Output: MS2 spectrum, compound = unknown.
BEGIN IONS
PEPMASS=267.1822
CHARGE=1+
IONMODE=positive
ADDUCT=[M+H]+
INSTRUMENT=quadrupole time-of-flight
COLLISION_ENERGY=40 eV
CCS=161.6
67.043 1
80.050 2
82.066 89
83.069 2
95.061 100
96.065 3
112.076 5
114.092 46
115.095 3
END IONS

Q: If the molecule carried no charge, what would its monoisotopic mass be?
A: 266.1743
Q: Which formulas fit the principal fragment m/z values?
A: 114.092 C6H12NO+, 95.061 C5H7N2+, 82.066 C5H8N+
Q: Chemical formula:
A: C13H22N4O2
Q: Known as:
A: (2S,4S)-4-methoxy-N,1-dimethyl-N-[(1-methyl-1H-pyrazol-4-yl)methyl]pyrrolidine-2-carboxamide
Q: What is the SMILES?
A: COC1CC(C(=O)N(C)Cc2cnn(C)c2)N(C)C1
